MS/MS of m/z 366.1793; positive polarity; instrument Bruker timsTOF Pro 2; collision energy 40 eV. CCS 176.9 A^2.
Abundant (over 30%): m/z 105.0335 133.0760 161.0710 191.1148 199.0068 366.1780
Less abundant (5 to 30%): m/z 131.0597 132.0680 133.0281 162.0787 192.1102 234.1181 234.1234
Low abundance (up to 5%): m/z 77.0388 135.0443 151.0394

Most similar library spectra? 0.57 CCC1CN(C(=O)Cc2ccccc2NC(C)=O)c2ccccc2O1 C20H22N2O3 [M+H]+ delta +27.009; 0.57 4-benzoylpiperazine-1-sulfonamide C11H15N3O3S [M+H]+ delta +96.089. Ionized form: [M+Na]+. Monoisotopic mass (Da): 343.1896. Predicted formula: C19H25N3O3. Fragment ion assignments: 234.1234 C12H16N3O2+, 191.1148 C9H16N2NaO+, 162.0787 C9H10N2O+, 161.0710 C9H9N2O+, 133.0760 C8H9N2+, 132.0680 C8H8N2+, 131.0597 C8H7N2+, 105.0335 C7H5O+. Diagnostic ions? 77.0388 = phenyl. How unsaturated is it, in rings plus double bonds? 9. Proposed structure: Cc1ccc2c(c1)C(NC(=O)N1CCC(N3CCCC3=O)CC1)CO2. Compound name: N-(5-methyl-2,3-dihydro-1-benzofuran-3-yl)-4-(2-oxopyrrolidin-1-yl)piperidine-1-carboxamide.
